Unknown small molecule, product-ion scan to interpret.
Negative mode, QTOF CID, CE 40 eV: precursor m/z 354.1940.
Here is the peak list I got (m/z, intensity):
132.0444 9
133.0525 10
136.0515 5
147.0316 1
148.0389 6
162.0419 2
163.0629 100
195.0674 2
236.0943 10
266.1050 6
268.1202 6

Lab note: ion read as [M-H]-, so M = 354.1940 + 1.0073 = 355.2013 Da.
The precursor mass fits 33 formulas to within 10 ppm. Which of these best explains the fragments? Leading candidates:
C19H25N5O2 +1.3 ppm, 100%
C17H30N3O3P -3.4 ppm, 100%
C18H29NO6 +5.0 ppm, 100%
No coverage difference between C19H25N5O2 and C18H29NO6 was observed; formula = C19H25N5O2 (+1.3 ppm, RDBE 10).
Major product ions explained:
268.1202 C14H14N5O-, loss of C5H10O
266.1050 C14H12N5O-, loss of C5H12O
236.0943 C13H10N5-, loss of C6H14O2
163.0629 C7H7N4O-, loss of C12H17NO
133.0525 C6H5N4-, loss of C13H19NO2
Fragment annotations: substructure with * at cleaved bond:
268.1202 *N(Cc1ccccc1)c1cc(COC)nc2ncnn12
266.1050 *N(Cc1ccccc1)c1cc(COC)nc2ncnn12
163.0629 *c1cc(COC)nc2ncnn12
133.0525 *Cc1cc(*)n2ncnc2n1
Confirmed: CCC(C)(O)CN(Cc1ccccc1)c1cc(COC)nc2ncnn12 (C19H25N5O2).
Note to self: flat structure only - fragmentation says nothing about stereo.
